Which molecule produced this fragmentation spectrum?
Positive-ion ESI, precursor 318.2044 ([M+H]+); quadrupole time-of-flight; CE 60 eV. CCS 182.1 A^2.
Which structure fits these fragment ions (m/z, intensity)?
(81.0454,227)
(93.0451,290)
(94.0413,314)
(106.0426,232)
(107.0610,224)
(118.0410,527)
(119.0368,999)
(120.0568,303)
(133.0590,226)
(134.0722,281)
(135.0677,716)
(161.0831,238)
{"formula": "C15H23N7O", "smiles": "CCn1nnc2c(N3CCN(CC(O)C4CC4)CC3)ncnc21", "name": "1-cyclopropyl-2-(4-{3-ethyl-3H-[1,2,3]triazolo[4,5-d]pyrimidin-7-yl}piperazin-1-yl)ethan-1-ol"}
